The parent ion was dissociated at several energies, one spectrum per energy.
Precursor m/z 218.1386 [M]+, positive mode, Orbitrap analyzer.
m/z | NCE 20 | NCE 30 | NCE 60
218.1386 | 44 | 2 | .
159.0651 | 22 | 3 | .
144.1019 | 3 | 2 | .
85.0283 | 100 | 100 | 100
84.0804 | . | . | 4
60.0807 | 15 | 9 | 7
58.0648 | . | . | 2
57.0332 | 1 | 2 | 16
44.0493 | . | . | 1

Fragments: 159.0651 C7H11O4+, 85.0283 C4H5O2+, 60.0807 C3H10N+, 57.0332 C3H5O+
Formula: C10H20NO4+
Np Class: Fatty acids; Fatty esters
Name: Propionyl-L-Carnitine
Smiles: CCC(=O)OC(CC(=O)O)C[N+](C)(C)C
